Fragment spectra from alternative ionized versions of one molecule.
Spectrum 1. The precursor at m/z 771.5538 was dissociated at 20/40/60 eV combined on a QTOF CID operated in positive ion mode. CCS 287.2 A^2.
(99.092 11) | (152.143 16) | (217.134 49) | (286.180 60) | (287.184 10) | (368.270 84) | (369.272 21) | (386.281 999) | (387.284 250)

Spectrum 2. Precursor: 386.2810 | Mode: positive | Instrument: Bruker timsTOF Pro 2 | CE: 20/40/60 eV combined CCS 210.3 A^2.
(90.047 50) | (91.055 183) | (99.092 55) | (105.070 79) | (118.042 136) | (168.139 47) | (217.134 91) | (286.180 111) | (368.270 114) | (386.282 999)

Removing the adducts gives 385.2733 from 771.5538 as [2M+H]+; 385.2737 from 386.2810 as [M+H]+.
FORMULA: C23H35N3O2
FRAGMENTS: from the [M+H]+ precursor, 368.270 C23H34N3O+, 286.180 C18H24NO2+, 217.134 C13H17N2O+, 105.070 C8H9+, 91.055 C7H7+
SMILES: CN1CCN(Cc2ccc(C(=O)N3CC(C)(C)OC4(CCCC4)C3)cc2)CC1
